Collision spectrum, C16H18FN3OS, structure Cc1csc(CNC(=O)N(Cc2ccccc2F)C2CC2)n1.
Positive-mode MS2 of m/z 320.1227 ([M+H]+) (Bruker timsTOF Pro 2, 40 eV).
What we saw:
#Mass|rel_int
166.1033|0.02
155.0278|0.07
112.0220|0.62
109.0453|1.00
83.0294|0.03
